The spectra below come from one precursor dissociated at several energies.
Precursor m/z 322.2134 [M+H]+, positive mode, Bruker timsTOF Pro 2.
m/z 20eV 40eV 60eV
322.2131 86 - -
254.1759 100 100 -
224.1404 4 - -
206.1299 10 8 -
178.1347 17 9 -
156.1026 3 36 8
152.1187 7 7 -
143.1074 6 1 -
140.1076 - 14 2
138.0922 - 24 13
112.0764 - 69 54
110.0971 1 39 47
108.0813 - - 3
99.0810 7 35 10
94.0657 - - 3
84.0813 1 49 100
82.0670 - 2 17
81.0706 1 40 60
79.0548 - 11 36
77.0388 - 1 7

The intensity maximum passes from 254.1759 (C14H24NO3+) at low energy to 84.0813 (C5H10N+) at high energy.
{"fragments": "254.1759 C14H24NO3+; 206.1299 C11H16N3O+; 178.1347 C10H16N3+; 156.1026 C8H14NO2+; 140.1076 C8H14NO+; 138.0922 C8H12NO+; 112.0764 C6H10NO+; 110.0971 C7H12N+", "formula": "C17H27N3O3", "smiles": "CC(OCC1CCCCO1)C(=O)N1CCCC1Cn1cccn1"}
